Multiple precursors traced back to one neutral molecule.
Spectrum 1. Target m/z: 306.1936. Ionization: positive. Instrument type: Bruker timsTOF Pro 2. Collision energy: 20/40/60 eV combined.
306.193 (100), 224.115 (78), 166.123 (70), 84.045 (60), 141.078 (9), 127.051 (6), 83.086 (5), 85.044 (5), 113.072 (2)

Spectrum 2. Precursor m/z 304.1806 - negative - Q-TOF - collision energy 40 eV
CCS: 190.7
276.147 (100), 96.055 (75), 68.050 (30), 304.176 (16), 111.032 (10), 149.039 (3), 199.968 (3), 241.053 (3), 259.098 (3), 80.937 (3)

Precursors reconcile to 305.1863 from 306.1936 as [M+H]+, 305.1879 from 304.1806 as [M-H]-.
1. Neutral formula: C15H23N5O2
2. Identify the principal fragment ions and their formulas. from the [M+H]+ precursor, 224.115 C9H14N5O2+, 166.123 C10H16NO+, 141.078 C5H9N4O+, 127.051 C5H7N2O2+, 84.045 C4H6NO+
3. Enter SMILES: CCn1nncc1C(=O)NC1CC(=O)N(C2CCCCC2)C1
